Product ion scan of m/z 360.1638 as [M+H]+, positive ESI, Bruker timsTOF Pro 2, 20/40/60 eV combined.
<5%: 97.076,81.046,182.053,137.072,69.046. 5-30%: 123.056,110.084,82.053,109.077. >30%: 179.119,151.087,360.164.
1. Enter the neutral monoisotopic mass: 359.1558
2. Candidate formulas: C18H19F2N5O (+2.1 ppm), C19H28Cl2FN (-4.9 ppm), C13H28ClFN3O3P (+6.8 ppm), C13H22FN7O2S (+7.1 ppm), C11H24F2N5O4P (+8.7 ppm); 61 CHNOPSFCl formulas within 10 ppm
3. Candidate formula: C18H19F2N5O
4. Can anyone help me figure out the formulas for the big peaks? 179.119 C10H15N2O+; 151.087 C8H11N2O+; 123.056 C6H7N2O+; 97.076 C5H9N2+; 82.053 C4H6N2+
5. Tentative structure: n1(CC)ccnc1C1OCCCC1Nc1ncnc2cc(F)c(F)cc12
